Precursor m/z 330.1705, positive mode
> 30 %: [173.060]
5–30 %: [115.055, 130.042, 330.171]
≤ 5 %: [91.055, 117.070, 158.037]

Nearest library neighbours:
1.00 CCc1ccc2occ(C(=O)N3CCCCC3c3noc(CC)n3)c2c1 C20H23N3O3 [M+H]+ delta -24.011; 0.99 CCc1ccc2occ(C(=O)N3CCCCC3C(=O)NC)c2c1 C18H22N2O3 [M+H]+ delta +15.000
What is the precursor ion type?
[M+H]+
Suggest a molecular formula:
C19H23NO4
Translate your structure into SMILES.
CCc1ccc2occ(C(=O)N3CCC(CC(=O)OC)CC3)c2c1
MS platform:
Bruker timsTOF Pro 2
Energy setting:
20/40/60 eV combined
CCS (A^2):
183.7
